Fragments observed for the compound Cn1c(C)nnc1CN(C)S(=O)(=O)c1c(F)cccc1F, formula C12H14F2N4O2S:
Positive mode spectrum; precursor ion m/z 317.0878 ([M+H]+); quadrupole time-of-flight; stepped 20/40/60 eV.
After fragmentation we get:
High [above 30% of base peak]: [110.0720; 111.0796; 317.0888 [C12H15F2N4O2S+]]
Mid [5-30%]: [98.0720 [C4H8N3+]; 113.0204 [C6H3F2+]; 125.0828; 129.0153; 176.9822 [C6H3F2O2S+]]
Low [below 5%]: [139.0986; 141.0263; 220.0245 [C8H8F2NO2S+]]
